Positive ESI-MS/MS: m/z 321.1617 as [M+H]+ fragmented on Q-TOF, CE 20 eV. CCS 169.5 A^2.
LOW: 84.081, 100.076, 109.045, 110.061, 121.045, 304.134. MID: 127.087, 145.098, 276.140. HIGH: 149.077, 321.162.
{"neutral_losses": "CH3NO (formamide (or NH3 + CO)) to 276.140", "formula": "C17H21FN2O3", "smiles": "NC(=O)C1(O)CCCN(C(=O)C2(c3cccc(F)c3)CCC2)C1"}
